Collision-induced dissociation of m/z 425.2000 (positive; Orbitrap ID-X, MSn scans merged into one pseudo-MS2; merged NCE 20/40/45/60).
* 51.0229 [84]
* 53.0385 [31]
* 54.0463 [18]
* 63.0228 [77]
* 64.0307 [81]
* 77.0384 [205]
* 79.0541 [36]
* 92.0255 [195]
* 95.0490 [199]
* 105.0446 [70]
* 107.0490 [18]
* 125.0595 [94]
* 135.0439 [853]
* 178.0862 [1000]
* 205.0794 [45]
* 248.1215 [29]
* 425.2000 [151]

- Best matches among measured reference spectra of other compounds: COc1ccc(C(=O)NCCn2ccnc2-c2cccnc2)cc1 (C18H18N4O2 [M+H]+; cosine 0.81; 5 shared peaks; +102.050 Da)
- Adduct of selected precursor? [M+H]+
- Formulas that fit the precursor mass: C15H24N10O5 (-0.9 ppm), C23H28N4O2S (-1.4 ppm), C24H34Cl2O2 (-2.0 ppm), C19H24N10S (+5.0 ppm); 70 CHNOPSFCl formulas within 5 ppm
- Which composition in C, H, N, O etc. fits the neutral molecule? C23H28N4O2S
- Connectivity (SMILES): COc1ccc(C(=O)NCCN2CCN(c3nc4c(C)c(C)ccc4s3)CC2)cc1
